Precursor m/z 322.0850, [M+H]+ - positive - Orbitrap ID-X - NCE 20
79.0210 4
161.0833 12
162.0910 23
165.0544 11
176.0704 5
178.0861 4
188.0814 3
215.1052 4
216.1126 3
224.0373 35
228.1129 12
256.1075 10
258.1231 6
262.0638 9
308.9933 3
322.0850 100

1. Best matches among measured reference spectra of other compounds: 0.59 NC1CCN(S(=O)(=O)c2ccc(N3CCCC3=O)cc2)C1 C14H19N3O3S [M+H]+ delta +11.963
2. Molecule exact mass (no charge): 321.0783
3. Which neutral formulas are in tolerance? C11H19ClF3NO2S (0.0 ppm), C14H15N3O4S (-1.9 ppm), C12H9F2N7O2 (-2.7 ppm), C10H18ClF2NO6 (-4.2 ppm), C9H18F3N3O2S2 (-4.8 ppm); 37 CHNOPSFCl formulas within 5 ppm
4. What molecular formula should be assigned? C14H15N3O4S
5. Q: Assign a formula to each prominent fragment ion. 224.0373 C10H10NO3S+; 162.0910 C10H12NO+; 161.0833 C10H11NO+
6. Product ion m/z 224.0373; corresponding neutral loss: C4H6N2O
7. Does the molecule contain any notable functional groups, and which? lactam; sulfonamide; benzene ring
8. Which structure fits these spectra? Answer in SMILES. Cc1cc(NS(=O)(=O)c2ccc(N3CCCC3=O)cc2)no1
